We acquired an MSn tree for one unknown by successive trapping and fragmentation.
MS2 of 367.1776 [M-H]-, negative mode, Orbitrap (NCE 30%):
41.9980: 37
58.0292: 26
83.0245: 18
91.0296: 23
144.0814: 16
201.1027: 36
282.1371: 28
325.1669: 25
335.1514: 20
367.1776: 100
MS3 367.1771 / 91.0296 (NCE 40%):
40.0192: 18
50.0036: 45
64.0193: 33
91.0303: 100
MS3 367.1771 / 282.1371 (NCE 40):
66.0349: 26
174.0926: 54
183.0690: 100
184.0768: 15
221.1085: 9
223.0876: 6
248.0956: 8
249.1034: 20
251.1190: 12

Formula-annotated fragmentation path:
C20H23N4O3-, minus C15H20N2O3 gives C5H3N2-
Elemental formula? C20H24N4O3. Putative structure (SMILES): CCc1cccc2c(CC(=O)N3CC(OC)CC3c3nnc(C)o3)c[nH]c12.
